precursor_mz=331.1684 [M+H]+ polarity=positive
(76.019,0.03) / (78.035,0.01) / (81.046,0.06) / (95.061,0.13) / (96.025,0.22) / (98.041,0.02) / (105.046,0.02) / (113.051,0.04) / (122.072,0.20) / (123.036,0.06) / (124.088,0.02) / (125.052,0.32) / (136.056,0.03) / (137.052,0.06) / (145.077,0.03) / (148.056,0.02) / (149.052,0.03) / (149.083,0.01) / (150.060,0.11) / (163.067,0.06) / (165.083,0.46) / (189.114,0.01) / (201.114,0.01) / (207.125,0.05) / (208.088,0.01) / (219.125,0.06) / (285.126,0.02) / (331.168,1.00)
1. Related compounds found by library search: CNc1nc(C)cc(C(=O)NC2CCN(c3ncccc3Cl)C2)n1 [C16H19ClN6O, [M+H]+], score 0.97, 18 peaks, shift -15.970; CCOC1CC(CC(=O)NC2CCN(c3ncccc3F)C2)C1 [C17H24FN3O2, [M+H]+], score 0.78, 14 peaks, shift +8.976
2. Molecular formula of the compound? C16H19FN6O
3. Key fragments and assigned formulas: 165.083 C9H10FN2+, 125.052 C6H6FN2+, 96.025 C5H3FN+
4. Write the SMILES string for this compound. CNc1nc(C)cc(C(=O)NC2CCN(c3ncccc3F)C2)n1
5. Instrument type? Bruker timsTOF Pro 2
6. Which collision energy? 20/40/60 eV combined
7. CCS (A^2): 180.3
